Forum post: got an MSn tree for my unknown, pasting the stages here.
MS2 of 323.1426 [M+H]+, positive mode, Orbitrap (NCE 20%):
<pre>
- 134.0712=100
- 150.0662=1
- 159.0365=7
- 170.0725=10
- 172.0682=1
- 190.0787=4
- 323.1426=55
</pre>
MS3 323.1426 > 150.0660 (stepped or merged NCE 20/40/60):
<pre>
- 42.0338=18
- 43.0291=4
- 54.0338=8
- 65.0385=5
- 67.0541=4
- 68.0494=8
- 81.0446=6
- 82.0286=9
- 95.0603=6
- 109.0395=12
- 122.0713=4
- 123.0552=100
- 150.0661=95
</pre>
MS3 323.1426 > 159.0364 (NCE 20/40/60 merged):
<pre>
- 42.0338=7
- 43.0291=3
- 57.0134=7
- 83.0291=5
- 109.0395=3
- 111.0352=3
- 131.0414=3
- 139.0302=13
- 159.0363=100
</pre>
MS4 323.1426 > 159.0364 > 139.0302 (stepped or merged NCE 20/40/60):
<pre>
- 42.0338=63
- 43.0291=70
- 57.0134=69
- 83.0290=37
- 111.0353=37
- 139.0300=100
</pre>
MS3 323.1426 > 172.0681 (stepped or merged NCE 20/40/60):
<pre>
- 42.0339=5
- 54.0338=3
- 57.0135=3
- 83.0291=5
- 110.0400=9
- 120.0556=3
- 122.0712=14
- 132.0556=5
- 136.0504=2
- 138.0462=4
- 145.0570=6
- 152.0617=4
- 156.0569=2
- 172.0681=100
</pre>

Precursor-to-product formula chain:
C14H17F2N6O+ -(C7H9F2N3)-> C7H8N3O+
C14H17F2N6O+ -(C8H12N4)-> C6H5F2N2O+ -(FH)-> C6H4FN2O+
C14H17F2N6O+ -(C7H9N3O)-> C7H8F2N3+
formula	C14H16F2N6O
smiles	CN(C(=O)c1cn(C)nc1C(F)F)C1CN(c2cnccn2)C1
